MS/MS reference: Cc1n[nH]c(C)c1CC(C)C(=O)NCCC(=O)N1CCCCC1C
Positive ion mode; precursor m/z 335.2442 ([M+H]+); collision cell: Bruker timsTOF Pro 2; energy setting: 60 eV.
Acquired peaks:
30-100%: m/z 109.076
5-30%: m/z 100.113	154.123
0-5%: m/z 68.050	126.092	137.108
CCS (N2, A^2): 179.5
